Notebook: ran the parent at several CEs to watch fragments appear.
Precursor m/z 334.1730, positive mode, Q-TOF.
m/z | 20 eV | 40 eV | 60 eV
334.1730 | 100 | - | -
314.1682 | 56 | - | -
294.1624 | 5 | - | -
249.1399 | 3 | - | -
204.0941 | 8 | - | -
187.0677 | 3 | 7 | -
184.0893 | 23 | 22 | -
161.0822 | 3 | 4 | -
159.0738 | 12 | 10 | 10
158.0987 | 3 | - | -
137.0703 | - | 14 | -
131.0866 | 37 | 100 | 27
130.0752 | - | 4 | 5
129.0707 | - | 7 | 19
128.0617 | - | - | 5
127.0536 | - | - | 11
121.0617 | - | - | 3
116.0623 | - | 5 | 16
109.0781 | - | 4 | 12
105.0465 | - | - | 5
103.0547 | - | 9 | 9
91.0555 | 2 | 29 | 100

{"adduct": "[M+H]+", "fragments": "314.1682 C18H21FN3O+; 184.0893 C8H11FN3O+; 159.0738 C7H9F2N2+; 137.0703 C7H9N2O+; 127.0536 C10H7+", "formula": "C18H21F2N3O", "smiles": "Cc1nn(C(F)F)c(C)c1CC(=O)NC1CCc2ccccc2C1", "name": "2-[1-(difluoromethyl)-3,5-dimethyl-1H-pyrazol-4-yl]-N-(1,2,3,4-tetrahydronaphthalen-2-yl)acetamide"}
